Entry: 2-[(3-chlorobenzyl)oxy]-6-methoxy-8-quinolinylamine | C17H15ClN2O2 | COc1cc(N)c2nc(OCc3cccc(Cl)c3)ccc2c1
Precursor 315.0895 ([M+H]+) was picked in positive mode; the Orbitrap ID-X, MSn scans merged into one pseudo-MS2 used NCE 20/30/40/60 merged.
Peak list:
(63.023,12) (65.038,5) (72.984,8) (89.038,24) (90.046,11) (92.049,3) (99.000,15) (116.049,5) (119.060,10) (125.015,100) (132.068,3) (143.060,6) (147.055,22) (160.063,7) (161.071,20) (190.074,47) (315.089,21)
